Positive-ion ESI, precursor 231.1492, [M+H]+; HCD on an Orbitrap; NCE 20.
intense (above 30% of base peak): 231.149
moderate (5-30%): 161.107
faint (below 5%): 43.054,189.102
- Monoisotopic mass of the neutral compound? 230.1419
- Suggest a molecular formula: C14H18N2O
- Neutral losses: C3H6 (propene) to 189.102
- What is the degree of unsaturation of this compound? 7
- Structure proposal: CC(C)C(=O)c1c(C(C)C)nn2ccccc12
- Chemical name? ibudilast
